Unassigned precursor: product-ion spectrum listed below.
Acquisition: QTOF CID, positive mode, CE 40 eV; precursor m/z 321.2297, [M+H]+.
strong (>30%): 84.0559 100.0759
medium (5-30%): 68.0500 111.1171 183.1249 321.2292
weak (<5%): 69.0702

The [M+H]+ assignment implies a neutral mass of 321.2297 - 1.0073 = 320.2224 Da.
Of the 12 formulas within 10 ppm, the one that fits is C17H28N4O2 (+3.7 ppm, RDBE 6).
Major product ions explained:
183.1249 C8H15N4O+, loss of C9H14O
111.1171 C8H15+, loss of C9H14N4O2
100.0759 C5H10NO+, loss of C12H19N3O
84.0559 C3H6N3+, loss of C14H23NO2
68.0500 C4H6N+, loss of C13H23N3O2
Answer: C17H28N4O2, COC1CC(c2nncn2C)N(C(=O)C2CCC(C)(C)CC2)C1
